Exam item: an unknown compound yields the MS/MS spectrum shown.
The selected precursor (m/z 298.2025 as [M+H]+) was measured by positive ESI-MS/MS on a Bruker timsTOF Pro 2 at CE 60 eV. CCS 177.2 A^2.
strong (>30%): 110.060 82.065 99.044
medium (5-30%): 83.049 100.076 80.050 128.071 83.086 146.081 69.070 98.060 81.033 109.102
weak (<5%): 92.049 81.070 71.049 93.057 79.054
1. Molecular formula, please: C16H27NO4
2. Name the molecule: 1-[2-(4,4-dimethylcyclohexyl)acetyl]-4-hydroxypiperidine-4-carboxylic acid
3. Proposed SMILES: CC1(C)CCC(CC(=O)N2CCC(O)(C(=O)O)CC2)CC1
